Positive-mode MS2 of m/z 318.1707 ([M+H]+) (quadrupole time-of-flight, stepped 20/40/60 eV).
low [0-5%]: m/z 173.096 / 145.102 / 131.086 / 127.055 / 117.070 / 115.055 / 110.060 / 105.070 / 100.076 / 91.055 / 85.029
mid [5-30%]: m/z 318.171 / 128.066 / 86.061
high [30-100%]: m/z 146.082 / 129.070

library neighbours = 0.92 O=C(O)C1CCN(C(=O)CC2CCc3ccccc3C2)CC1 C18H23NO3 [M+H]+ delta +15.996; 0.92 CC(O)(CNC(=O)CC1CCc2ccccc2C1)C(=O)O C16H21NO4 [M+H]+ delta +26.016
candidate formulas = C11H20F5N5 (-1.5 ppm), C18H23NO4 (+2.3 ppm), C16H25F2NOS (+2.9 ppm); 26 CHNOPSFCl formulas within 10 ppm
formula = C18H23NO4
fragments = 146.082 C6H12NO3+, 129.070 C10H9+, 86.061 C4H8NO+
smiles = O=C(O)CC1CN(C(=O)CC2CCc3ccccc3C2)CCO1
